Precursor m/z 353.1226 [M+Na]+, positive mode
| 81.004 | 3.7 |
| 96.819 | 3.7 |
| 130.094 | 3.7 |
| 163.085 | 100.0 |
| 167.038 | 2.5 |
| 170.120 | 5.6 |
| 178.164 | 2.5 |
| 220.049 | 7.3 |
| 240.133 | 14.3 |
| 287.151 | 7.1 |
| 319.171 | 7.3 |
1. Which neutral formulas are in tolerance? C16H24ClFN2S (+0.3 ppm), C16H18N4O4 (+1.7 ppm), C10H19N8O3P (+4.9 ppm), C11H18F4N4O3 (+5.7 ppm), C13H28ClO5P (-8.8 ppm); 57 CHNOPSFCl formulas within 10 ppm
2. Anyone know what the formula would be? C16H18N4O4
3. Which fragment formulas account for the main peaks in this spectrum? 163.085 C7H12N2NaO+
4. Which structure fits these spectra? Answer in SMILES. Cc1occc1-c1cc(NC(=O)N2CC(NC(=O)C3CC3)C2)no1
5. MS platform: Bruker timsTOF Pro 2
6. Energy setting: 40 eV
7. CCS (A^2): 186.4
